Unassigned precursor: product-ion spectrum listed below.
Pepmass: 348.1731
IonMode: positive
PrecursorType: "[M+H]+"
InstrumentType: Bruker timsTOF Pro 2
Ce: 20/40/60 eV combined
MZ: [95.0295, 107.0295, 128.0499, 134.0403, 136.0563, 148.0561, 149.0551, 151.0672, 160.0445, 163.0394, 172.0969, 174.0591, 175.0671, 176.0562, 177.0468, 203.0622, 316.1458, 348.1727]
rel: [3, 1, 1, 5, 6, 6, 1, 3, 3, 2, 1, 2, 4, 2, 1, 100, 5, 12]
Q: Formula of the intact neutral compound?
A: C18H22FN3O3
Q: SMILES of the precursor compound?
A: Cc1c(C(=O)N2CC(OC)CC2COC)cnn1-c1ccc(F)cc1
